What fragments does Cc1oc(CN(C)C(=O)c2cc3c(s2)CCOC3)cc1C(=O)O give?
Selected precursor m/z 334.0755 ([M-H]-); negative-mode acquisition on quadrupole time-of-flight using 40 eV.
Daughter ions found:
pk 79.0195 2 = C5H3O-
pk 93.0350 6 = C6H5O-
pk 109.0123 45 = C6H5S-
pk 135.0318 4
pk 139.0220 100 = C7H7OS-
pk 150.0561 18 = C8H8NO2-
pk 180.0488 7 = C9H10NOS-
pk 191.0046 9
pk 195.0356 3
pk 196.0435 4 = C9H10NO2S-
pk 202.0877 3
pk 206.0284 30
pk 210.0608 3 = C10H12NO2S-
pk 221.0151 13
pk 226.0873 4
pk 236.0394 12 = C11H10NO3S-
CCS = 180.2
